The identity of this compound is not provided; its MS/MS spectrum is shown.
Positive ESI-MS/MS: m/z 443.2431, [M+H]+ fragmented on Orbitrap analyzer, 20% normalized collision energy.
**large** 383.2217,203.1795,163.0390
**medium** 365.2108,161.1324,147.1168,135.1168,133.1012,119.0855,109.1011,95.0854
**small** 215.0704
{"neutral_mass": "442.2355", "precursor_ion": "C26H35O6+", "fragments": "383.2217 C24H31O4+; 365.2108 C24H29O3+; 203.1795 C15H23+; 163.0390 C9H7O3+; 147.1168 C11H15+", "neutral_losses": "C2H4O2 (acetic acid) to 383.2217", "formula": "C26H34O6", "rdbe": "10", "class": "Phenylpropanoids and polyketides > Coumarins and derivatives", "np_class": "Shikimates and Phenylpropanoids; Coumarins", "groups": "ester, alcohol, benzene ring", "name": "3-O-Acetylepisamarcandin", "smiles": "CC(=O)OC1CCC2(C)C(COc3ccc4ccc(=O)oc4c3)C(C)(O)CCC2C1(C)C"}
